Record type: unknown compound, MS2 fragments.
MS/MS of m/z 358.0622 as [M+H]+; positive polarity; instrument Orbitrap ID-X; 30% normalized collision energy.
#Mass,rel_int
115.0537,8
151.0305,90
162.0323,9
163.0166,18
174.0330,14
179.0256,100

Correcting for [M+H]+, the parent compound comes out at 358.0622 - 1.0073 = 357.0549 Da.
Mass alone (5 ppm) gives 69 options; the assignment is C14H16ClN3O4S, error -0.2 ppm, RDBE 8.
Product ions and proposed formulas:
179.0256 C10H8ClO+, loss of C4H9N3O3S
174.0330 C5H8N3O2S+, loss of C9H9ClO2
151.0305 C9H8Cl+, loss of C5H9N3O4S
115.0537 C9H7+, loss of C5H10ClN3O4S
Candidate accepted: Cn1cnc(S(=O)(=O)NCC(Cc2ccccc2Cl)C(=O)O)c1, C14H16ClN3O4S.
Stereochemistry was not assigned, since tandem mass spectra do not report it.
